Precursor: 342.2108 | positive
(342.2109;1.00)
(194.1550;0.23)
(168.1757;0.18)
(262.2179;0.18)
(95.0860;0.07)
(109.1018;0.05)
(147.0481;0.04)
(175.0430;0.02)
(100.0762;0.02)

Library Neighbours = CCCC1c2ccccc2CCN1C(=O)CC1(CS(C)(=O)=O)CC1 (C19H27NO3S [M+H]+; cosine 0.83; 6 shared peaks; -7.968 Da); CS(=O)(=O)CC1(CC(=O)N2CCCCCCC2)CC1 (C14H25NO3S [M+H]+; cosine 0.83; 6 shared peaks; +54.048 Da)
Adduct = [M+H]+
Neutral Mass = 341.2025
Formula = C18H31NO3S
Precursor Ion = C18H32NO3S+
Groups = amide; sulfone; piperidine
Smiles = CS(=O)(=O)CC1(CC(=O)N2CCCC3(CCCCCC3)C2)CC1
Instrument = Bruker timsTOF Pro 2
Collision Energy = 20/40/60 eV combined
Ccs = 181.3
